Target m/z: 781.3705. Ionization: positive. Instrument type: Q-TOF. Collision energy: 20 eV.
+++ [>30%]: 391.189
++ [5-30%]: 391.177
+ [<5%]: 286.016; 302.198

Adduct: [2M+H]+
MONOISOTOPIC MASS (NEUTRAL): 390.1804
Which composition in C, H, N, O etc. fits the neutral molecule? C21H22N6O2
Annotated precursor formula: C42H45N12O4+
double_bond_equivalents: 14
